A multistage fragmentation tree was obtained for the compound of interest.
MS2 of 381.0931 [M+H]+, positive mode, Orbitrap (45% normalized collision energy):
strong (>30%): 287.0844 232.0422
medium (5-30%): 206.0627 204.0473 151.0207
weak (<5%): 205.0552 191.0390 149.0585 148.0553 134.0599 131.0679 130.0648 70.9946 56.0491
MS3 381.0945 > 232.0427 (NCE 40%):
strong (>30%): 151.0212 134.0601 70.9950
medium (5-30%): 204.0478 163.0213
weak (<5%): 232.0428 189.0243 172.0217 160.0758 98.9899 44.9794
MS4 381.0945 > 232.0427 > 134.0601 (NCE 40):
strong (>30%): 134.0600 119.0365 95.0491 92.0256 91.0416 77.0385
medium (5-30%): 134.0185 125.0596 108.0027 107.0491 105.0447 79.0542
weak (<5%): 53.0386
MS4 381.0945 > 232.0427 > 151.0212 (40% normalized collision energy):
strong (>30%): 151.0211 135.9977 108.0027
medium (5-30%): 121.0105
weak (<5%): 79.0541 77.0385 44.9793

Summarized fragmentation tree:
C17H21N2O4S2+ -(C5H11NO2S)-> C12H10NO2S+
Provide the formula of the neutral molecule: C17H20N2O4S2
Compound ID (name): (2S)-2-[[2-(3-methoxyphenyl)-4-methyl-1,3-thiazole-5-carbonyl]amino]-4-methylsulfanylbutanoic acid
Proposed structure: COc1cccc(-c2nc(C)c(C(=O)NC(CCSC)C(=O)O)s2)c1
